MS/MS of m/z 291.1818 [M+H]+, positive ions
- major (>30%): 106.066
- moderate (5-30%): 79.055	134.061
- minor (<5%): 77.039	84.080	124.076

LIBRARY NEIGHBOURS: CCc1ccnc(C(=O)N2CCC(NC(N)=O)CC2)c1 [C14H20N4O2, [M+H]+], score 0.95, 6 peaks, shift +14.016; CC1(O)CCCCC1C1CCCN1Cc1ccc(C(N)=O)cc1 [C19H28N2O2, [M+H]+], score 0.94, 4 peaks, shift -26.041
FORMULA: C15H22N4O2
SMILES: CNC(=O)NC1CCN(C(=O)c2ncc(C)cc2C)CC1
INSTRUMENT: Bruker timsTOF Pro 2
COLLISION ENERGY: 40 eV
CCS: 166.1
